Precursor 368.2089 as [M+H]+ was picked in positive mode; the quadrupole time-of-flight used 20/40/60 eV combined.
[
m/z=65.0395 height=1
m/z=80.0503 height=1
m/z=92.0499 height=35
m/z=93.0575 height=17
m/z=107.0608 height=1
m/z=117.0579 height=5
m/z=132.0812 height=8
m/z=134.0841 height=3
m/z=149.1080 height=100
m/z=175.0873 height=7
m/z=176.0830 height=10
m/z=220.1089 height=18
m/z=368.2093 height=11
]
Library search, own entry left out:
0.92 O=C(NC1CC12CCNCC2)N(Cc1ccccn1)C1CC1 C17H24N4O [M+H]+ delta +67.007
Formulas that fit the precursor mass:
C20H25N5O2 (+2.2 ppm), C19H30ClN3O2 (-2.8 ppm), C17H31F2NO3S (+6.4 ppm); 34 CHNOPSFCl formulas within 10 ppm
Predicted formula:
C20H25N5O2
Precursor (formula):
C20H26N5O2+
Identify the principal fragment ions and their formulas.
220.1089 C11H14N3O2+, 149.1080 C9H13N2+, 92.0499 C6H6N+
Sum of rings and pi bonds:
11
Enter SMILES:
O=C(NCc1ccnc(N2CCOCC2)c1)N(Cc1ccccn1)C1CC1
